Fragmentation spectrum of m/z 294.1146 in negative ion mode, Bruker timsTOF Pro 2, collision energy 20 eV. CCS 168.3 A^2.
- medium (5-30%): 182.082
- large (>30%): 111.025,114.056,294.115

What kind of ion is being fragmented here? [M-H]-. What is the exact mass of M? 295.1220. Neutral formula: C15H18FNO4. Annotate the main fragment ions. 182.082 C9H12NO3-; 114.056 C5H8NO2-; 111.025 C6H4FO-. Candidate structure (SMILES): O=C(O)C1CCN(C(=O)CCCOc2ccc(F)cc2)C1.
